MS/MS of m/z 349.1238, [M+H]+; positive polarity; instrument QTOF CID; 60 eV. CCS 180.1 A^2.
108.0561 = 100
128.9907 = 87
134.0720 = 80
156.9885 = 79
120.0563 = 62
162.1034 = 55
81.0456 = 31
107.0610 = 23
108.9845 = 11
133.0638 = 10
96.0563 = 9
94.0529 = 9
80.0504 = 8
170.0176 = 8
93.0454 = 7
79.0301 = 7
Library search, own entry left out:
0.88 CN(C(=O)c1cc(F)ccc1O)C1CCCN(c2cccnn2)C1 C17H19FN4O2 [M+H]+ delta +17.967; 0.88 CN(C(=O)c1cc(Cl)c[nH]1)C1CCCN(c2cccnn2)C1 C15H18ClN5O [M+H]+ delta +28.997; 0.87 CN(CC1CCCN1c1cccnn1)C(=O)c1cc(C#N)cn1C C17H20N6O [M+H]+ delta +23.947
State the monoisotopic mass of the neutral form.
348.1153
What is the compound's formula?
C17H18ClFN4O
Which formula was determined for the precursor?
C17H19ClFN4O+
What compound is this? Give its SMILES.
CN(C(=O)c1ccc(Cl)c(F)c1)C1CCCN(c2cccnn2)C1
